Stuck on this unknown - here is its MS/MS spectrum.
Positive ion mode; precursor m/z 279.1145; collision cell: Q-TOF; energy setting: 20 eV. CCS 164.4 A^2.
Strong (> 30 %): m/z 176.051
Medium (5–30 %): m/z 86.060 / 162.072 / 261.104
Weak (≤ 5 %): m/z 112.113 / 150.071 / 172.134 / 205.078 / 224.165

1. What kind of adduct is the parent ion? [M+H]+
2. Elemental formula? C14H15FN2O3
3. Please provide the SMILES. Cc1cc(F)cc2[nH]c(C(=O)NCC(C)C(=O)O)cc12
4. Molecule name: 3-[(6-fluoro-4-methyl-1H-indol-2-yl)formamido]-2-methylpropanoic acid
